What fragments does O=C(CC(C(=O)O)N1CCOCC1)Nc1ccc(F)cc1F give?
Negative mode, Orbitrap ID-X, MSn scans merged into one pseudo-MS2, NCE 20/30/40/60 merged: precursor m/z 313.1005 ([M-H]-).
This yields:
s (over 30%): 226.0311,162.0358 [C9H5FNO-],136.0203 [C7H3FNO-]
m (5 to 30%): 116.0142 [C7H2NO-],313.0995 [C14H15F2N2O4-],134.0410 [C8H5FN-],142.0297,71.0136 [C3H3O2-],206.0251,41.9984 [CNO-],184.0608 [C8H10NO4-],91.0190,89.0033,65.0032,182.0415,88.0192 [C6H2N-],128.0312 [C6H4F2N-],114.0349,65.9984 [C3NO-]
w (up to 5%): 87.0114 [C6HN-]
